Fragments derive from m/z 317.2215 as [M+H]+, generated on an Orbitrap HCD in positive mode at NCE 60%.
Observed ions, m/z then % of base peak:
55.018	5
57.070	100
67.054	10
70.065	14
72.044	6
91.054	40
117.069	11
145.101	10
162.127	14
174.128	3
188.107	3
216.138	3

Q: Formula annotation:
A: C19H28N2O2
Q: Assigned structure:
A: CC(C)(C)C(=O)NCCC(=O)N1CCCC1Cc1ccccc1
Q: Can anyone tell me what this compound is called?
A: N-[3-(2-benzylpyrrolidin-1-yl)-3-oxopropyl]-2,2-dimethylpropanamide
